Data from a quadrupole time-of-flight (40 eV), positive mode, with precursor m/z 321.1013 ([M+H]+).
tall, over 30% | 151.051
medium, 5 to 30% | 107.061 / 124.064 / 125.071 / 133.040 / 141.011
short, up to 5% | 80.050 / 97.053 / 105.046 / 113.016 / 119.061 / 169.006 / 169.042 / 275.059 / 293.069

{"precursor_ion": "C16H18ClN2O3+", "formula": "C16H17ClN2O3", "name": "2-(3-chloro-2-ethoxyphenyl)-N-(5-methyl-6-oxo-1,6-dihydropyridin-3-yl)acetamide", "smiles": "CCOc1c(Cl)cccc1CC(=O)Nc1c[nH]c(=O)c(C)c1"}
